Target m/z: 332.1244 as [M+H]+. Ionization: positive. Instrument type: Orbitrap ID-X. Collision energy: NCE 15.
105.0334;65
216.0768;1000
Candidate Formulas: C15H23FNO2PS (0.0 ppm), C16H17N3O5 (+0.9 ppm), C17H13N7O (-3.1 ppm); 28 CHNOPSFCl formulas within 5 ppm
Formula: C16H17N3O5
Precursor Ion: C16H18N3O5+
Class: Pyrimidine nucleosides / Pyrimidine 2-deoxyribonucleosides
Name: N4-Benzoyl-2'-deoxycytidine
Smiles: O=C(Nc1ccn(C2CC(O)C(CO)O2)c(=O)n1)c1ccccc1
